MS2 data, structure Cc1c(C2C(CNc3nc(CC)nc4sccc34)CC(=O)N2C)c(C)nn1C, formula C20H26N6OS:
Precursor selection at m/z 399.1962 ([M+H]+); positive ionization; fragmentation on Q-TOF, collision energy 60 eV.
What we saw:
192.060(100) [C9H10N3S+] | 163.033(37) [C8H7N2S+] | 137.018(22) [C6H5N2S+] | 110.007(20) | 149.108(20) [C9H13N2+] | 110.061(18) [C6H8NO+] | 135.002(9) [C6H3N2S+] | 82.066(7) [C5H8N+] | 123.092(7) [C7H11N2+] | 194.056(6) | 135.093(6) [C8H11N2+] | 180.060(6) [C8H10N3S+] | 208.145(6) [C11H18N3O+] | 161.109(5) [C10H13N2+] | 165.049(5) [C8H9N2S+] | 177.036(4)
Ion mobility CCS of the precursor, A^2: 199.1
